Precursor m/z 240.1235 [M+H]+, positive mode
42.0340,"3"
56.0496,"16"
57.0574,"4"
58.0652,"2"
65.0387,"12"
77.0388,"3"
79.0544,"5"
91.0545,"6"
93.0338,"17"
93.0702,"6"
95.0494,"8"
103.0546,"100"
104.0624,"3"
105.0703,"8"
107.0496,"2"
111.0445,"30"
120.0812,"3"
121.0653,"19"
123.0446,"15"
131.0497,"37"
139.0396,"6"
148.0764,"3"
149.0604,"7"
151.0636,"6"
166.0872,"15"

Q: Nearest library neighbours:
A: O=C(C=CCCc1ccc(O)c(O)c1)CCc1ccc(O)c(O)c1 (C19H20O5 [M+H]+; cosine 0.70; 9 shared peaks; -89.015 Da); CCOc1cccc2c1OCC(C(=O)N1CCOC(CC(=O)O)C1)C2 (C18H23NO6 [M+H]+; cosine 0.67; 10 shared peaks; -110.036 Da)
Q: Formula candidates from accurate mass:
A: C12H17NO4 (+1.9 ppm), C9H18FNO5 (-2.8 ppm), C10H19F2NOS (+2.9 ppm); 4 CHNOPSFCl formulas within 5 ppm
Q: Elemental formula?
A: C12H17NO4
Q: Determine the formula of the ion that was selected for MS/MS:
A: C12H18NO4+
Q: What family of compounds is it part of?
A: Benzene and substituted derivatives / Phenethylamines
Q: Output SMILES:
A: CCOC(=O)C(C)(N)Cc1ccc(O)c(O)c1
Q: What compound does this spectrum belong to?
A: Methyldopate
Q: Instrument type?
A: Orbitrap ID-X
Q: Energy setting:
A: 60% (normalized)
